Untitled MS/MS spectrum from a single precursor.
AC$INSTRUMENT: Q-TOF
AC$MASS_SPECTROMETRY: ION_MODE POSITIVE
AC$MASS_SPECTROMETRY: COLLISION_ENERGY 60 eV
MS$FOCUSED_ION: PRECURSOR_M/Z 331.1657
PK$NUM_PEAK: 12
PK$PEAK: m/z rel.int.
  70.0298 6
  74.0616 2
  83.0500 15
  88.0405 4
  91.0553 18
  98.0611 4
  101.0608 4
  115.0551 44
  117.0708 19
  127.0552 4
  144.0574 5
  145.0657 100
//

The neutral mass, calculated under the [M+H]+ assumption, is 331.1657 - 1.0073 = 330.1584 Da.
The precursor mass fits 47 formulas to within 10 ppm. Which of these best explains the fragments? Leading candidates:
C11H22N8O2S -0.7 ppm, 95%
C18H22N2O4 +1.4 ppm, 99%
C12H23N6O3P +4.5 ppm, 95%
C11H19FN8O3 +6.1 ppm, 97%
C16H19FN6O -6.1 ppm, 96%
Rather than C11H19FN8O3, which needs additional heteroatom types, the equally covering C18H22N2O4 is selected (+1.4 ppm, RDBE 9).
Top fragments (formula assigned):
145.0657 C10H9O+, loss of C8H14N2O3
144.0574 C10H8O+, loss of C8H15N2O3
117.0708 C9H9+, loss of C9H14N2O4
115.0551 C9H7+, loss of C9H16N2O4
91.0553 C7H7+, loss of C11H16N2O4
83.0500 C5H7O+, loss of C13H16N2O3
70.0298 C3H4NO+, loss of C15H19NO3
Substructures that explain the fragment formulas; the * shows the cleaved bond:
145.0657 *Cc1c(C)oc2ccccc12
144.0574 *Cc1c(C)oc2ccccc12
83.0500 *CC1(*)CCOC1
Spectrum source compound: C1CC2(CO1)CN(C(=O)NCc1c(C)oc3ccccc13)CCO2, C18H22N2O4.
